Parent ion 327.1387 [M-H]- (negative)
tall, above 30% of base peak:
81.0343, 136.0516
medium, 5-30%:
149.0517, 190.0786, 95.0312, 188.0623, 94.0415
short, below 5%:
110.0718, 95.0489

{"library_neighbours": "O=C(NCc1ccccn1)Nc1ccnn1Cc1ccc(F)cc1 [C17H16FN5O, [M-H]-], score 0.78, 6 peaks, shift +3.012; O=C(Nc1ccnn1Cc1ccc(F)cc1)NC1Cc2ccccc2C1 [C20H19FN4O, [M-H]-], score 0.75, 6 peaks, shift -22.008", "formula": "C16H17FN6O", "groups": "urea; benzene ring; pyrazole; aryl fluoride", "name": "3-(3,5-dimethyl-1H-pyrazol-4-yl)-1-{1-[(4-fluorophenyl)methyl]-1H-pyrazol-5-yl}urea", "smiles": "c1(NC(=O)Nc2c(C)n[nH]c2C)ccnn1Cc1ccc(F)cc1", "instrument": "Bruker timsTOF Pro 2", "collision_energy": "40 eV", "ccs": "179.1"}
